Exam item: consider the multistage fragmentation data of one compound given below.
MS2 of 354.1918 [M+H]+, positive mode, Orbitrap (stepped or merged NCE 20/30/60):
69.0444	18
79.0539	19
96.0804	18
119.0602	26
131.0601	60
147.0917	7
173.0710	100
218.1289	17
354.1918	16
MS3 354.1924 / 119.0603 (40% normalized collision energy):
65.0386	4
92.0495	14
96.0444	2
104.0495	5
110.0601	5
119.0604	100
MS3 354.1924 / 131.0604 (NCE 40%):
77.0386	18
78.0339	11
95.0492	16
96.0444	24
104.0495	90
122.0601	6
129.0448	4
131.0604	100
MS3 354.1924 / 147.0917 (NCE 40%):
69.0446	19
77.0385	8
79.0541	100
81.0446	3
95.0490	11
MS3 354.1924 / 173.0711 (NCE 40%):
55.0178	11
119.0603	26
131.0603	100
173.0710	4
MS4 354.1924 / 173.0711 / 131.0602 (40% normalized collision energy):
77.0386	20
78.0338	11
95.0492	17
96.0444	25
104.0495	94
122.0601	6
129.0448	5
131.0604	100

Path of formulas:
C19H24N5O2+, minus C12H17N3O2 gives C7H7N2+
C19H24N5O2+, minus C11H17N3O2 gives C8H7N2+
C19H24N5O2+, minus C10H13N3O2 gives C9H11N2+
C19H24N5O2+, minus C9H15N3O gives C10H9N2O+, minus C2H2O gives C8H7N2+
{"formula": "C19H23N5O2", "smiles": "c1cnc2c(c1)ccn2CCC(=O)NC1CC(Cn2cccn2)CC1O"}
